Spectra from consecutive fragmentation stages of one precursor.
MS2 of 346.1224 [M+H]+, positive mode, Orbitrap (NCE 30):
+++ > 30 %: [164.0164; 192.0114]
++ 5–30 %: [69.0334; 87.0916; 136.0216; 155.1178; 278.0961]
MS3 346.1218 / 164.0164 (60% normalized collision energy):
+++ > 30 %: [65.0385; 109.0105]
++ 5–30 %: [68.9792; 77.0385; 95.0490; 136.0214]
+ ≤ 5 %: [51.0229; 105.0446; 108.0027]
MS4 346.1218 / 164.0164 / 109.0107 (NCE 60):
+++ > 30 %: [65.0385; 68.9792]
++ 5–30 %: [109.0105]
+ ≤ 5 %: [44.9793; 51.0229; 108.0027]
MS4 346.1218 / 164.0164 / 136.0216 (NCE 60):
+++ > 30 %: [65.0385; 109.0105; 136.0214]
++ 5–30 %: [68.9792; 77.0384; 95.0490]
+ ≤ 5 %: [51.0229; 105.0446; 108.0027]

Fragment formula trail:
C17H20N3O3S+, minus C9H14N2O2 gives C8H6NOS+, minus C2HNO gives C6H5S+
C17H20N3O3S+, minus C9H14N2O2 gives C8H6NOS+, minus CO gives C7H6NS+
Formula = C17H19N3O3S
Smiles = O=C(Cn1c(=O)sc2ccccc21)N1CCN(C(=O)C2CC2)CC1
